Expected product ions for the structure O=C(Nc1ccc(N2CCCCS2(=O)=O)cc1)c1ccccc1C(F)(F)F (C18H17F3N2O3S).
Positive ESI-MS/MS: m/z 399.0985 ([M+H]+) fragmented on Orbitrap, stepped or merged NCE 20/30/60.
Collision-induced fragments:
strong (>30%): 173.021 [C8H4F3O+] 379.092 [C18H17F2N2O3S+] 399.098 [C18H18F3N2O3S+]
medium (5-30%): 105.057 [C7H7N+] 118.065 [C8H8N+] 133.076 [C8H9N2+] 146.096 [C10H12N+] 280.082 295.124 [C18H16FN2O+] 306.097 335.135 [C18H18F3N2O+] 359.086 [C18H16FN2O3S+]
